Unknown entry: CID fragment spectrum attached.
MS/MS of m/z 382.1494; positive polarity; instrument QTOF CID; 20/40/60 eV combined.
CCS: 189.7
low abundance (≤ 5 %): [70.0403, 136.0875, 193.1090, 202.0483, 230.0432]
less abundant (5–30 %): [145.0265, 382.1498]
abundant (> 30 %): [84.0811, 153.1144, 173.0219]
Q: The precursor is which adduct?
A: [M+H]+
Q: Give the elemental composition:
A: C17H18F3N5O2
Q: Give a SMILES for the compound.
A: O=C(NCC(=O)N1CCCCC1c1nc[nH]n1)c1ccc(C(F)(F)F)cc1
Q: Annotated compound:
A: N-{2-oxo-2-[2-(1H-1,2,4-triazol-3-yl)piperidin-1-yl]ethyl}-4-(trifluoromethyl)benzamide
